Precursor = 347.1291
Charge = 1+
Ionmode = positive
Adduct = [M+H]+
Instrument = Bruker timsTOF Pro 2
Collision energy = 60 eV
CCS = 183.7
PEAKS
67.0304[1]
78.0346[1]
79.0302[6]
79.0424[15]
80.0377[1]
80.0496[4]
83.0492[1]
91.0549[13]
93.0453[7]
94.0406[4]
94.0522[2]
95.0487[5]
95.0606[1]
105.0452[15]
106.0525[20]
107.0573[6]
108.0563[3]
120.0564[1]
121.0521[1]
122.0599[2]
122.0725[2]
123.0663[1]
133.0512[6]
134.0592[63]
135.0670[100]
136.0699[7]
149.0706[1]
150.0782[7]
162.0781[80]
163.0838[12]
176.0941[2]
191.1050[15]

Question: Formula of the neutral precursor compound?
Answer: C15H18N6O2S
Question: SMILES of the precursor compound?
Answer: Cc1ccc(S(=O)(=O)NCCNc2ccc3nc(C)nn3n2)cc1
